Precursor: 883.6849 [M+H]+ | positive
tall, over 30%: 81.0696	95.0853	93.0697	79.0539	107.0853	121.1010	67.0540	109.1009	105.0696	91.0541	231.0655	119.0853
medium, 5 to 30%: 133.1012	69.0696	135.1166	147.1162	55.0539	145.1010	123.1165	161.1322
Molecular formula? C51H94O11
The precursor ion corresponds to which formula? C51H95O11+
Annotate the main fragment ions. 135.1166 C10H15+, 121.1010 C9H13+, 109.1009 C8H13+, 107.0853 C8H11+, 81.0696 C6H9+, 69.0696 C5H9+, 67.0540 C5H7+, 55.0539 C4H7+
Identify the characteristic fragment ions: 69.0696 = prenyl cation
Which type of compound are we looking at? Lipids and lipid-like molecules > Prenol lipids > Polyterpenoids
Deduced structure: CC(C)=CCCC(C)(O)CCCC(C)(O)CCCC(C)(O)CCCC(C)(O)CCCC(C)(O)CCCC(C)=CCCC(C)=CCCC(C)=CCOC1OC(CO)C(O)C(O)C1O
MS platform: Orbitrap ID-X
Which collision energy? NCE 60%
